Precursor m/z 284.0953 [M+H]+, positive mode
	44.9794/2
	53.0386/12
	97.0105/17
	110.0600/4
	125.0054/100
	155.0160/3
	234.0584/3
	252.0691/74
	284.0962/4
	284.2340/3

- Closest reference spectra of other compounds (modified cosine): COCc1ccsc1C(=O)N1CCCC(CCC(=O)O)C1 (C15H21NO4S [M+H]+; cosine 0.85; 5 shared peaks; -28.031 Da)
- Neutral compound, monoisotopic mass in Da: 283.0878
- Which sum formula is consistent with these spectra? C13H17NO4S
- MS2 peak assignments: 252.0691 C12H14NO3S+; 125.0054 C6H5OS+; 97.0105 C5H5S+
- Compound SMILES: COCc1ccsc1C(=O)N1CCCC(C(=O)O)C1
- Instrument: Orbitrap ID-X, MSn scans merged into one pseudo-MS2
- CE: NCE 15/20/40/60 merged
